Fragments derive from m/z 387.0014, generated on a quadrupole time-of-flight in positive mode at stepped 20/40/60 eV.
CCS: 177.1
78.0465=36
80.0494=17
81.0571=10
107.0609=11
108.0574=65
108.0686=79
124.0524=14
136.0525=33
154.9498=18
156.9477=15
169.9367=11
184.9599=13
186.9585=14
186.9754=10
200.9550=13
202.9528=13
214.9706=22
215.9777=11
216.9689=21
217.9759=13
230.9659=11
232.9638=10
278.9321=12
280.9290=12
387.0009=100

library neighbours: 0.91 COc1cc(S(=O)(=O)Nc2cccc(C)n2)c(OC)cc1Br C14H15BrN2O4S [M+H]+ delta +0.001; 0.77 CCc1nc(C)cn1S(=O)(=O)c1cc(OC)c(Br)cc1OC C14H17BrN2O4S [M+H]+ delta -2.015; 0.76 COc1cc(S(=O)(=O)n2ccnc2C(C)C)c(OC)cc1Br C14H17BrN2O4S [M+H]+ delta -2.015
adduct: [M+H]+
formula: C14H15BrN2O4S
fragments: 214.9706 C8H8BrO2+, 200.9550 C7H6BrO2+, 184.9599 C7H6BrO+, 154.9498 C6H4Br+, 136.0525 C8H8O2+, 108.0686 C6H8N2+, 108.0574 C7H8O+, 80.0494 C5H6N+
smiles: COc1cc(S(=O)(=O)Nc2ncccc2C)c(OC)cc1Br
